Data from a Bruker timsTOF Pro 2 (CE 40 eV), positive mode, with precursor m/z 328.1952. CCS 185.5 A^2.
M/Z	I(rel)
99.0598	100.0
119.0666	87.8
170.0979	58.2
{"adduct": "[M+H]+", "formula": "C15H23F2N5O", "precursor_ion": "C15H24F2N5O+", "name": "1-(4,4-difluorocyclohexanecarbonyl)-4-[(5-methyl-1H-1,2,4-triazol-3-yl)methyl]piperazine", "smiles": "Cc1nc(CN2CCN(C(=O)C3CCC(F)(F)CC3)CC2)n[nH]1"}
